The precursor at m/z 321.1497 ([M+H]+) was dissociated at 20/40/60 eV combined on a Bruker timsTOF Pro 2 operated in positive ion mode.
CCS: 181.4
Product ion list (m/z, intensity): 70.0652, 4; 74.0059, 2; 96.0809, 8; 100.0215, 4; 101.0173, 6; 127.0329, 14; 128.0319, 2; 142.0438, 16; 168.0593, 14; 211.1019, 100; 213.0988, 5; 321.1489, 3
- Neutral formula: C14H20N6OS
- SMILES: Cc1nsc(N2CCN(C(C)c3nc(C4CC4)no3)CC2)n1
